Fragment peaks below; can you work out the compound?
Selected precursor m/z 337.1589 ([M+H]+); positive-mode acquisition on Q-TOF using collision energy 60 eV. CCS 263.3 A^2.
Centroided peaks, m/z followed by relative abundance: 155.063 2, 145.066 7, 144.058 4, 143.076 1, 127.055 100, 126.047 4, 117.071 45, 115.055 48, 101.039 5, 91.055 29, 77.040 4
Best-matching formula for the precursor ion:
C17H25N2O3S+
What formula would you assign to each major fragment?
145.066 C10H9O+, 127.055 C10H7+, 126.047 C10H6+, 117.071 C9H9+, 115.055 C9H7+, 101.039 C8H5+, 91.055 C7H7+, 77.040 C6H5+
Fragment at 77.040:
C6H5+
The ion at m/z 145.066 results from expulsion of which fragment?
C7H16N2O2S
Which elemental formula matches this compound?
C17H24N2O3S
Q: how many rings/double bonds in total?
7
Connectivity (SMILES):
O=C(NCCS(=O)(=O)NCC1CCC1)C1CC1c1ccccc1
